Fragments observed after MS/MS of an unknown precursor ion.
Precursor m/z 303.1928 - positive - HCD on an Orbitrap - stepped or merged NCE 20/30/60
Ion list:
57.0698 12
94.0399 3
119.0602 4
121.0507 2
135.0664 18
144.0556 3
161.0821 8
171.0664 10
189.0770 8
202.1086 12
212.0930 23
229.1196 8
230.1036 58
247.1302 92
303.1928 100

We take [M+H]+, so the intact neutral weighs 303.1928 - 1.0073 = 302.1855 Da.
Against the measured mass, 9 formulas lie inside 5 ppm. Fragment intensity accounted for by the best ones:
C15H22N6O 0.0 ppm, 91%
C17H25F3O -0.7 ppm, 43%
C7H24ClFN10 -0.9 ppm, 65%
C15H30N2S2 +1.6 ppm, 65%
Since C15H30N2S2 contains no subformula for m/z 135.0664, and C15H22N6O yields C6H7N4+, the latter is preferred.
The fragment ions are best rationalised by C15H22N6O (delta 0.0 ppm, RDBE 8).
Candidate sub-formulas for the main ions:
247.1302 C11H15N6O+, loss of butene (C4H8)
230.1036 C11H12N5O+, loss of C4H11N
212.0930 C11H10N5+, loss of C4H13NO
202.1086 C10H12N5+, loss of C5H11NO
135.0664 C6H7N4+, loss of C9H16N2O
Annotated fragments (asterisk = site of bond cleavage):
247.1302 *NC(=O)C1CCN(c2nccn3c(C)nnc23)C1
230.1036 *C(=O)C1CCN(c2nccn3c(C)nnc23)C1
202.1086 *C1CCN(c2nccn3c(C)nnc23)C1
135.0664 *c1nccn2c(C)nnc12
Solution: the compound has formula C15H22N6O and SMILES Cc1nnc2c(N3CCC(C(=O)NC(C)(C)C)C3)nccn12.
